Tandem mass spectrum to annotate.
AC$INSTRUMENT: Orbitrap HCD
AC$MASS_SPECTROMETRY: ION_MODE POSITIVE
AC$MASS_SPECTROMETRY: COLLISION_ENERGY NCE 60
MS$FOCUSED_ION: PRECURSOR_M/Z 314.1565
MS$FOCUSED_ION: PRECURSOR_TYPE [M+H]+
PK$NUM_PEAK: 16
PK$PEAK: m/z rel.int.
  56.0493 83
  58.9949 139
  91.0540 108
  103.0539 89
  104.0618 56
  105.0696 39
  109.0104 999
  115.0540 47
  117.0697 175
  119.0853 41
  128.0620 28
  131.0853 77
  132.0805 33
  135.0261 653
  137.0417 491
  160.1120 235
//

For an [M+H]+ ion, the uncharged species has mass 314.1565 - 1.0073 = 313.1492 Da.
Taking C19H23NOS from the 16 candidates at 5 ppm (-2.6 ppm error, RDBE 9).
Can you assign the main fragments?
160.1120 C11H14N+, loss of C8H10OS
137.0417 C8H9S+, loss of C11H15NO
135.0261 C8H7S+, loss of C11H17NO
117.0697 C9H9+, loss of C10H15NOS
109.0104 C6H5S+, loss of C13H19NO
Pretty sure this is c1ccc(SCCOCCN2CCc3ccccc3C2)cc1 - formula checks out as C19H23NOS.
